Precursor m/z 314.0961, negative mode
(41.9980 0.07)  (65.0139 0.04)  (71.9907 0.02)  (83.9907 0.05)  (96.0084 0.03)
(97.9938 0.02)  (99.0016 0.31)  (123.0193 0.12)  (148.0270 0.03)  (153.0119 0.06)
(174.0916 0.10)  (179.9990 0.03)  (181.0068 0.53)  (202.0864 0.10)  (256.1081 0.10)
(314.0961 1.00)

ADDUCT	[M-H]-
FORMULA	C16H17N3O2S
FRAGMENTS	202.0864 C12H12NO2-, 181.0068 C7H5N2O2S-, 174.0916 C11H12NO-, 123.0193 C5H3N2O2-, 99.0016 C3H3N2S-
DIAGNOSTIC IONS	41.9980 = cyanate
RDBE	10
GROUPS	amide, lactam, benzene ring, thiazole
SMILES	Cc1cc(C)cc(N2CC(C(=O)Nc3nccs3)CC2=O)c1
NAME	1-(3,5-dimethylphenyl)-5-oxo-N-(1,3-thiazol-2-yl)pyrrolidine-3-carboxamide
INSTRUMENT	Orbitrap ID-X
COLLISION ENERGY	stepped or merged NCE 20/45/60
